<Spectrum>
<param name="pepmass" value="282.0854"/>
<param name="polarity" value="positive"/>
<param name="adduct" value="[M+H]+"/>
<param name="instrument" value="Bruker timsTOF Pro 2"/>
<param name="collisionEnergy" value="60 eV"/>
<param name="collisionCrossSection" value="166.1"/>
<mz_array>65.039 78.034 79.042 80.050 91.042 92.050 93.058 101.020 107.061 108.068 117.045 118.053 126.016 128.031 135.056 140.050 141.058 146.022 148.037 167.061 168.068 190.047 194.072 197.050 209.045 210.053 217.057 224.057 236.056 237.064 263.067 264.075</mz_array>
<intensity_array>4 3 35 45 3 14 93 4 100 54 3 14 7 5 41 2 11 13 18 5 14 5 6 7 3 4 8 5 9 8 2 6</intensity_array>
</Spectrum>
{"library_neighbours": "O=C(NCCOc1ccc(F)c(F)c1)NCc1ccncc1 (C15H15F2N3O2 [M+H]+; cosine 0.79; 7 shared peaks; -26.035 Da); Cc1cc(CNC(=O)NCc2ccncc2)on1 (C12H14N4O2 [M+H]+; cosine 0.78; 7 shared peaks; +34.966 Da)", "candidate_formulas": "C8H16N3O6P (+1.6 ppm), C13H10F3N3O (+1.9 ppm), C10H11N5O5 (+7.5 ppm); 32 CHNOPSFCl formulas within 10 ppm", "formula": "C13H10F3N3O", "smiles": "c1(CNC(=O)c2ccc(C(F)(F)F)cn2)ccncc1"}
